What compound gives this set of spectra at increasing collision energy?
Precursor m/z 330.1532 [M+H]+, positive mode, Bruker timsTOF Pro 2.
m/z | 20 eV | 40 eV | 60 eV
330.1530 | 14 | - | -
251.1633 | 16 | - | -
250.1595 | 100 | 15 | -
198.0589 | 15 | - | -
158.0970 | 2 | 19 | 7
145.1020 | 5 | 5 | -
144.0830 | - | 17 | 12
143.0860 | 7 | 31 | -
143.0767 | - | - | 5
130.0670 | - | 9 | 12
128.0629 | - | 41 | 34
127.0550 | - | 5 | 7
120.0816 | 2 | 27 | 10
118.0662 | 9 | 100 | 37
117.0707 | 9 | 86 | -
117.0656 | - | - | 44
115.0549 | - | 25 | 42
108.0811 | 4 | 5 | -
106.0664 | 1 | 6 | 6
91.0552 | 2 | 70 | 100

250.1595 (C18H20N+) is most intense at low collision energy but is overtaken by 91.0552 (C7H7+) at high collision energy.
For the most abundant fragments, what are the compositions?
250.1595 C18H20N+, 198.0589 C9H12NO2S+, 158.0970 C11H12N+, 143.0860 C11H11+, 128.0629 C10H8+, 120.0816 C8H10N+, 118.0662 C8H8N+, 117.0707 C9H9+
Candidate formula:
C19H23NO2S
Molecular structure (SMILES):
c1(CS(C)(=O)=O)ccccc1NCCC1CC1c1ccccc1
